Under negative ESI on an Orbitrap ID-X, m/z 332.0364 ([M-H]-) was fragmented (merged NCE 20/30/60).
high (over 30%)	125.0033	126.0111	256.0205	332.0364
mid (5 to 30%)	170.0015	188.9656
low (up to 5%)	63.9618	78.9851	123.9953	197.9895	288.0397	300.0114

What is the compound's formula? C13H16ClNO5S. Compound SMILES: COC(CS(=O)(=O)Nc1ccc(Cl)cc1C(=O)O)C1CC1.
